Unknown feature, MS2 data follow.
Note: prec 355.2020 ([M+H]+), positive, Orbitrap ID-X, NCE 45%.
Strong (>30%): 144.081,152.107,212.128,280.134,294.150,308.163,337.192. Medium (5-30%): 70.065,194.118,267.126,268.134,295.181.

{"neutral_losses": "H2O (water) to 337.192", "formula": "C21H26N2O3", "rdbe": "10", "np_class": "Alkaloids / Tryptophan alkaloids / Aspidosperma-Iboga hybrid type (Vinca alkaloids)", "smiles": "C(=O)(OC)C1(O)CC2(CC)CCCN3CCc4c(n1c1ccccc41)C32", "name": "vincamine", "reported_from": "Vinca minor, Vinca major, Vinca erecta, Vinca herbacea and 4 more"}
